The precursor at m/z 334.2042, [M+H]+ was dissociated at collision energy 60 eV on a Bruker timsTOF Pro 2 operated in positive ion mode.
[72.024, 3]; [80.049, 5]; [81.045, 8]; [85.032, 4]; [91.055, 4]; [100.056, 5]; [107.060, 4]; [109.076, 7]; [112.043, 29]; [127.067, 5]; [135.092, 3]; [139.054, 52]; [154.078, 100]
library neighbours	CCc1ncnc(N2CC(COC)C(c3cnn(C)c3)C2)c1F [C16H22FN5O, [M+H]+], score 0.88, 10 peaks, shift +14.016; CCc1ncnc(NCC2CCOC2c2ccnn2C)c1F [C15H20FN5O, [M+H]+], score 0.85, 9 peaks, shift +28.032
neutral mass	333.1965
candidate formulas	C17H24FN5O (+1.3 ppm), C12H24F5N5 (+5.2 ppm), C11H26F3N5O3 (-5.6 ppm), C14H28FN5OS (-8.8 ppm); 19 CHNOPSFCl formulas within 10 ppm
formula	C17H24FN5O
groups	pyrazole, pyrimidine, aryl fluoride
smiles	CCc1ncnc(NCC2CCCOC2c2cnn(CC)c2)c1F
